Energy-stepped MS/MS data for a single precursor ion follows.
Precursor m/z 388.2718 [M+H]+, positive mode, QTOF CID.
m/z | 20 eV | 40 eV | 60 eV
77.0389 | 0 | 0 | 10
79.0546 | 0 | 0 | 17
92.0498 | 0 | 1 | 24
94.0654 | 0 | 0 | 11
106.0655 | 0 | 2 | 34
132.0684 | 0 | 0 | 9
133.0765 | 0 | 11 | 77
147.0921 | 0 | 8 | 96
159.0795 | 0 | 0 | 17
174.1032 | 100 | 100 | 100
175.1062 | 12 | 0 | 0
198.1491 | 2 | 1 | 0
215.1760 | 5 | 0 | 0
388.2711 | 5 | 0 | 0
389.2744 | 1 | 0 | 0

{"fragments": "174.1032 C10H12N3+, 147.0921 C9H11N2+, 106.0655 C7H8N+, 94.0654 C6H8N+, 92.0498 C6H6N+, 79.0546 C6H7+, 77.0389 C6H5+", "formula": "C21H33N5O2", "smiles": "CCOC1CC(CNC(C)c2cnc3cc(C)nn3c2C)(N2CCOCC2)C1", "name": "(1-{2,7-dimethylpyrazolo[1,5-a]pyrimidin-6-yl}ethyl)({[3-ethoxy-1-(morpholin-4-yl)cyclobutyl]methyl})amine"}
